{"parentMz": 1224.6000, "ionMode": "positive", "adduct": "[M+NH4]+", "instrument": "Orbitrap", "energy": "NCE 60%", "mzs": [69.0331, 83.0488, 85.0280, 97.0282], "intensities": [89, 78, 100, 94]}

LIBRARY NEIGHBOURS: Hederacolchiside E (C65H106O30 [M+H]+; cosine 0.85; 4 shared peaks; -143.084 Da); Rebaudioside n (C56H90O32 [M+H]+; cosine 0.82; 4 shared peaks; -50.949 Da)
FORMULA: C57H90O27
CLASS: Lipids and lipid-like molecules > Prenol lipids > Terpene glycosides
SMILES: CC1OC(OC2C(OC(=O)C34CCC(C)(C)CC3C3=CCC5C6(C)CC(O)C(OC7OC(CO)C(O)C(O)C7OC7OCC(O)C(O)C7O)C(C)(C(=O)O)C6CCC5(C)C3(C)CC4)OCC(O)C2O)C(O)C(O)C1OC1OCC(O)C(O)C1O
